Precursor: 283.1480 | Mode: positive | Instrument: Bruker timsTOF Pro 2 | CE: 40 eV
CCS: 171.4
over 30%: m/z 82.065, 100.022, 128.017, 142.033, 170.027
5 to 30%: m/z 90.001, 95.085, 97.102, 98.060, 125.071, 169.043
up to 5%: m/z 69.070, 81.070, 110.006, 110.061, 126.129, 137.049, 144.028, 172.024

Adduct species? [M+H]+. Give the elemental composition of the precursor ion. C14H23N2O2S+. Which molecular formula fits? C14H22N2O2S. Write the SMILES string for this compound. Cc1nc(SCC(=O)NC2CCC(C)CC2)oc1C. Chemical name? 2-[(4,5-dimethyl-1,3-oxazol-2-yl)sulfanyl]-N-(4-methylcyclohexyl)acetamide.
